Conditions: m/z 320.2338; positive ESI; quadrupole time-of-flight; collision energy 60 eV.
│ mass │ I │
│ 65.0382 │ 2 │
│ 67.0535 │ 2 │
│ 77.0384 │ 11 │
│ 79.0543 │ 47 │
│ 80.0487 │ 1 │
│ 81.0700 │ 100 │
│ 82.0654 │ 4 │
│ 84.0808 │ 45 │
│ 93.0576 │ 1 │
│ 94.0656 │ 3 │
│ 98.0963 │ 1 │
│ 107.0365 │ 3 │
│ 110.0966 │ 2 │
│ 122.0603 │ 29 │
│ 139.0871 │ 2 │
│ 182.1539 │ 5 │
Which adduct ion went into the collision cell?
[M+H]+
State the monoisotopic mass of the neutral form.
319.2260
Precursor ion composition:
C18H30N3O2+
Fragmentation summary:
182.1539 C11H20NO+; 122.0603 C7H8NO+; 94.0656 C6H8N+; 84.0808 C5H10N+; 82.0654 C5H8N+; 81.0700 C6H9+; 79.0543 C6H7+; 77.0384 C6H5+
Can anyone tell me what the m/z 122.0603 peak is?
C7H8NO+
Which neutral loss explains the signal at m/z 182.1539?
C7H10N2O
Structurally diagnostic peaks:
84.0808 = tetrahydropyridinium (piperidine type)
Formula:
C18H29N3O2
Equivalents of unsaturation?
6
Detected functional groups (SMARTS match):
alcohol, methoxy, secondary amine, tertiary amine, pyridine, piperidine
Please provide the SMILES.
COc1cccc(CNC2CCN(C3CCCCC3O)CC2)n1
What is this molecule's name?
2-(4-{[(6-methoxypyridin-2-yl)methyl]amino}piperidin-1-yl)cyclohexan-1-ol
